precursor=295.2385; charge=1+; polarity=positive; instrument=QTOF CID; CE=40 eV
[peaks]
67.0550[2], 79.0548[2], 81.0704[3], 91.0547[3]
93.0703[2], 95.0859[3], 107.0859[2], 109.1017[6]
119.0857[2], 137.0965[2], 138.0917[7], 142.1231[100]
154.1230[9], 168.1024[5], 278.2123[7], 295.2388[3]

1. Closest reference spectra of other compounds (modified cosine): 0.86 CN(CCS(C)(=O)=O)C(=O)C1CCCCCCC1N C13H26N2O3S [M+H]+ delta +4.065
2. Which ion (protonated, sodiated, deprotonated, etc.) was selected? [M+H]+
3. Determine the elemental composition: C17H30N2O2
4. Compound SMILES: NC1CCCCCCC1C(=O)N1CCC2(CCOCC2)C1
